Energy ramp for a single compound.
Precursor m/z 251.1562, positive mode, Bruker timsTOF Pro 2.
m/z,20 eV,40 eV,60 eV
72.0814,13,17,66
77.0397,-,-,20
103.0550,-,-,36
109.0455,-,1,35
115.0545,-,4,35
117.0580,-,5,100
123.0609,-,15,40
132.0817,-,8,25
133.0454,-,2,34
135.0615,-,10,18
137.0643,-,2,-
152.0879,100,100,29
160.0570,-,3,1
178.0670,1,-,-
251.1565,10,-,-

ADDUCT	[M+H]+
FRAGMENTS	152.0879 C9H11FN+; 135.0615 C9H8F+; 133.0454 C9H6F+; 123.0609 C8H8F+; 115.0545 C9H7+; 109.0455 C7H6F+; 72.0814 C4H10N+
FORMULA	C14H19FN2O
SMILES	CC(C)C(N)C(=O)N1CCc2c(F)cccc2C1
